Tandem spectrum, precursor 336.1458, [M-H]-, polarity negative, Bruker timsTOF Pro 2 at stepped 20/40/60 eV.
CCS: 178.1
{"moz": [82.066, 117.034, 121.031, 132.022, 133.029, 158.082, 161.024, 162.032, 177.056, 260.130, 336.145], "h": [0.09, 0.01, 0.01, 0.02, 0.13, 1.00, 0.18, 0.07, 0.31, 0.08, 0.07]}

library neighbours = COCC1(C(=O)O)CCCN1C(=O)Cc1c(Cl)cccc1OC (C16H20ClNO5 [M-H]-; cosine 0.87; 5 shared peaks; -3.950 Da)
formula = C17H23NO6
fragments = 177.056 C10H9O3-; 161.024 C9H5O3-; 158.082 C7H12NO3-
groups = carboxylic acid, amide, methoxy, benzene ring, pyrrolidine
smiles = COCC1(C(=O)O)CCCN1C(=O)Cc1c(OC)cccc1OC
